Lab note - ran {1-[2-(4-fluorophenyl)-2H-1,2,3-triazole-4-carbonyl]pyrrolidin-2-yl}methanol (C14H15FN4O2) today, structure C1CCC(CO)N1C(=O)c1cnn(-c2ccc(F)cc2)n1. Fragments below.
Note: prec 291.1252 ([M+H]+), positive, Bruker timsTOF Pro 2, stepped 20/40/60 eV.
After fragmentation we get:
- S (above 30% of base peak): 190.0421, 291.1257
- M (5-30%): 83.0297, 84.0815, 107.0297, 134.0406, 135.0360, 273.1156
- W (below 5%): 95.0296, 108.0269
CCS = 166.2
